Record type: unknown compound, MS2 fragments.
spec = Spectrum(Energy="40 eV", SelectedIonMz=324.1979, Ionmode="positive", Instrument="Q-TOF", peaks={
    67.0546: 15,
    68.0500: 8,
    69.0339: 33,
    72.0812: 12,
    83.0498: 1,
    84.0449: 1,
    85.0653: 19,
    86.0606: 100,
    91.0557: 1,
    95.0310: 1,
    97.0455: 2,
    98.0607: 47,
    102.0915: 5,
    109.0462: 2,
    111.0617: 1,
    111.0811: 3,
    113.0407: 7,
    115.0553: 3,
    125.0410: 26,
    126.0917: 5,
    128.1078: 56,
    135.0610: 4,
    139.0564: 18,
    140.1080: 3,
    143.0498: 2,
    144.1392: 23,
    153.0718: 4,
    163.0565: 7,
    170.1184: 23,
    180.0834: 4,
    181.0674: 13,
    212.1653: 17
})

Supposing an [M+H]+ ion, M works out to 324.1979 - 1.0073 = 323.1906 Da.
With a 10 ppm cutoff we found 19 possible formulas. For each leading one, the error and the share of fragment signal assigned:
C15H27F2NO4 -0.6 ppm, 87%
C11H26FN7OS +0.8 ppm, 85%
C18H26FNO3 +2.9 ppm, 99%
C11H23F2N7O2 +7.7 ppm, 88%
Note: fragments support C18H26FNO3 best. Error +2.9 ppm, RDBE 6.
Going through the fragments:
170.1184 C9H16NO2+, loss of C9H11FO
144.1392 C8H18NO+, loss of C10H9FO2
128.1078 C7H14NO+, loss of C11H13FO2
125.0410 C7H6FO+, loss of C11H21NO2
98.0607 C5H8NO+, loss of C13H19FO2
86.0606 C4H8NO+, loss of C14H19FO2
69.0339 C4H5O+, loss of C14H22FNO2
For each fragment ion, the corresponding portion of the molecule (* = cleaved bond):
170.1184 *C(=O)N(C(C)C)C1CCOCC1
144.1392 *N(C(C)C)C1CCOCC1
125.0410 *COc1ccccc1F
86.0606 *C(=O)N(*)C(C)C
Record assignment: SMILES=CC(C)N(C(=O)CCCOc1ccccc1F)C1CCOCC1; formula=C18H26FNO3
